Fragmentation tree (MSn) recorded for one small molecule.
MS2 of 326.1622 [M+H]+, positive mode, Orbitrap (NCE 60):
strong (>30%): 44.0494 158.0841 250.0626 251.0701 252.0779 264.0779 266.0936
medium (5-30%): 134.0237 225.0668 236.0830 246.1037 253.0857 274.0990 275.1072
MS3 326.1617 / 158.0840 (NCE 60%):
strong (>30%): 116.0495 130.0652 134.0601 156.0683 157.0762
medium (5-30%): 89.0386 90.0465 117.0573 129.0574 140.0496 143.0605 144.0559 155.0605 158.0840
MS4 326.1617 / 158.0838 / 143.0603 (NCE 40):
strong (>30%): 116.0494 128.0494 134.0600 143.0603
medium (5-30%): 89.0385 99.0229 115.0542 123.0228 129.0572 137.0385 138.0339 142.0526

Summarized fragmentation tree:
C17H20N5O2+, minus C7H10N3O2 gives C10H10N2+, minus CH3 gives C9H7N2+
formula	C17H19N5O2
class	Organoheterocyclic compounds > Isoquinolines and derivatives > Isoquinoline quinones
smiles	c12ccncc1C(=O)c1c(NCCN)ccc(NCCN)c1C2=O
name	Pixantrone
